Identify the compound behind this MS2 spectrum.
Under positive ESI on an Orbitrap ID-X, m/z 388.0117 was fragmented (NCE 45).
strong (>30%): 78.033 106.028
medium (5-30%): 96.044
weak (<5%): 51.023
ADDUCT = [M+H]+
FORMULA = C17H14BrN3OS
SMILES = Cc1nn(C(=O)c2cccnc2)c(C)c1Sc1ccc(Br)cc1
